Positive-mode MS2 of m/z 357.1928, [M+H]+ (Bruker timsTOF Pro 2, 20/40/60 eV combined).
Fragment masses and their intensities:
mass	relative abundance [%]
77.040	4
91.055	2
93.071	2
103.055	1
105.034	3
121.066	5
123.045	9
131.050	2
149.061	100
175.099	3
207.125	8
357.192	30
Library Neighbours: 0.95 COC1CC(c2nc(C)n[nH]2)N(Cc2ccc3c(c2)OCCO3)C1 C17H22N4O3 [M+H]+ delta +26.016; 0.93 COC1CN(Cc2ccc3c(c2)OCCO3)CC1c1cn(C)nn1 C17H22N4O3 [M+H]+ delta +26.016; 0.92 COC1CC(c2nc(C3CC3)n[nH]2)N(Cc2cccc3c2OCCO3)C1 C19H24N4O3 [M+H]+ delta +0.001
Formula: C19H24N4O3
Fragments: 207.125 C10H15N4O+, 149.061 C9H9O2+, 123.045 C7H7O2+, 121.066 C8H9O+, 77.040 C6H5+
Smiles: O1CCOc2cc(CN3CC(OC)CC3c3nc(C4CC4)n[nH]3)ccc21
